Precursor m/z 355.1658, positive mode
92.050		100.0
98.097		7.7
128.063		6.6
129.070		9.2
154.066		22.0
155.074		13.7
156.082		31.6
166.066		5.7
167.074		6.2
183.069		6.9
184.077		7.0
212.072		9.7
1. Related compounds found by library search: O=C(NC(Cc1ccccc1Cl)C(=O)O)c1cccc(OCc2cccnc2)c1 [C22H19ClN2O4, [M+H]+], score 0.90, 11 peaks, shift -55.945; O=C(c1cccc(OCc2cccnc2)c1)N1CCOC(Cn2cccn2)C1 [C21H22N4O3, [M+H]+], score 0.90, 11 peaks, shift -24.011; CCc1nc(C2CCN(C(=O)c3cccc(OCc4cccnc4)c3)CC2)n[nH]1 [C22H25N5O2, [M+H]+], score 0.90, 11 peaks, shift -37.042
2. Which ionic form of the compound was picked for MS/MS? [M+H]+
3. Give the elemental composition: C20H22N2O4
4. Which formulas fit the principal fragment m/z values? 212.072 C13H10NO2+; 156.082 C11H10N+; 155.074 C11H9N+; 154.066 C11H8N+; 92.050 C6H6N+
5. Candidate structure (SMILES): O=C(NC1(C(=O)O)CCCCC1)c1cccc(OCc2cccnc2)c1
6. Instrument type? Bruker timsTOF Pro 2
7. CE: 60 eV
8. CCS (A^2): 178.7
